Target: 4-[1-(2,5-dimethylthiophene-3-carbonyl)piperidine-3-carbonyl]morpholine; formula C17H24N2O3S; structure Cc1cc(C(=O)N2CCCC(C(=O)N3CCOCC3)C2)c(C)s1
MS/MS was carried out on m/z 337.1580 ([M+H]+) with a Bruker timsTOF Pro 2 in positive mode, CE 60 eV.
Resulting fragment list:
65.039:22 67.054:109 70.995:40 77.039:174 78.046:84 85.011:32 111.027:476 113.022:23 139.022:999
